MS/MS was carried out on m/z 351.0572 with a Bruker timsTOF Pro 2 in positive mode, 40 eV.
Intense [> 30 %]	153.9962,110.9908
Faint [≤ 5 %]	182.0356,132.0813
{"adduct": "[M+H]+", "neutral_mass": "350.0492", "formula": "C16H15ClN2O3S", "fragments": "182.0356 C9H9ClNO+; 153.9962 C6H4NO2S+; 110.9908 C5H3OS+", "smiles": "COc1ccc(Cl)c2c1N(C(=O)c1ccc(C(N)=O)s1)CCC2"}
